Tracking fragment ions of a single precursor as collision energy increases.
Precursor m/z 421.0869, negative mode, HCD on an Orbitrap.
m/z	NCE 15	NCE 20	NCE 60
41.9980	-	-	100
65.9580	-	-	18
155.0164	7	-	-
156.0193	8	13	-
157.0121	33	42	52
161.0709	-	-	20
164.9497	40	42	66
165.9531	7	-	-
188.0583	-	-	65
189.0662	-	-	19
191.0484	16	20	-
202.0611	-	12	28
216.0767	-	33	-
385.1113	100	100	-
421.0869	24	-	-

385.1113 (C19H15F2N4O3-) rules the low-energy spectrum, and 41.9980 (CNO-) rules the high-energy one.
Q: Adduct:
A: [M+Cl]-
Q: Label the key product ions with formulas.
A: 385.1113 C19H15F2N4O3-; 41.9980 CNO-
Q: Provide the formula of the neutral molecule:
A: C19H16F2N4O3
Q: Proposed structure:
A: O=C(Cn1cc(-c2nc(C3CC3)no2)ccc1=O)NCc1ccc(F)cc1F
